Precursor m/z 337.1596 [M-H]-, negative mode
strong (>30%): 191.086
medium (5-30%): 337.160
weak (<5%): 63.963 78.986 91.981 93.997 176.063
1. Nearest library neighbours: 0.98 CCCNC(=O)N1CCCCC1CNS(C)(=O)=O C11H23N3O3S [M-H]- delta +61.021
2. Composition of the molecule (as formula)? C17H26N2O3S
3. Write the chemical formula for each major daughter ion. 191.086 C7H15N2O2S-
4. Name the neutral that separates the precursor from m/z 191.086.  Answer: C10H10O
5. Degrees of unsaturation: 6
6. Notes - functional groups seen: amide, sulfonamide, benzene ring, piperidine
7. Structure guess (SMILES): CCc1ccc(CC(=O)N2CCCC(CNS(C)(=O)=O)C2)cc1
8. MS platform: Bruker timsTOF Pro 2
9. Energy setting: stepped 20/40/60 eV
10. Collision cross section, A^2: 181.9
